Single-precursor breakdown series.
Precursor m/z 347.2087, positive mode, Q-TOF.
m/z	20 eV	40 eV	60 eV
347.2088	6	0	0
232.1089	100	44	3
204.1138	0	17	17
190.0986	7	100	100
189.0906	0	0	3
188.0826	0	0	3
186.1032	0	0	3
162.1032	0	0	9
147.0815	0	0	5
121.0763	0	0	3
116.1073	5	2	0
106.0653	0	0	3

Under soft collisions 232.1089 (C12H14N3O2+) leads; under hard collisions 190.0986 (C10H12N3O+) leads.
1. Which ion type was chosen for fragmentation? [M+H]+
2. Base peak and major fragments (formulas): 232.1089 C12H14N3O2+, 204.1138 C11H14N3O+, 190.0986 C10H12N3O+
3. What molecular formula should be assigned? C18H26N4O3
4. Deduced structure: Cc1nn(C)c2[nH]c(=O)c(CCC(=O)N3CC(C)OC(C)C3)c(C)c12
